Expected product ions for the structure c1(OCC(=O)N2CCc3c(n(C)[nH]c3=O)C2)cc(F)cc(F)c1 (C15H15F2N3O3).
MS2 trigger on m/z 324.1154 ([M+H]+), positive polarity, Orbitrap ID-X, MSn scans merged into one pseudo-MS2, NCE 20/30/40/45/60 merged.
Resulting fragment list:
57.045(80)
107.060(104)
125.071(221)
137.071(133)
138.066(142)
152.082(999)
153.090(100)
324.115(654)
